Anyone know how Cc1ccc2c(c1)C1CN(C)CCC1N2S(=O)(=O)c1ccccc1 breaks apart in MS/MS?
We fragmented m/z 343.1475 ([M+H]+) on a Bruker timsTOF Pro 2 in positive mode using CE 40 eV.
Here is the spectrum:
133.089	999
144.082	869
158.097	889
159.103	632
171.105	262
172.112	404
187.123	929
202.146	678
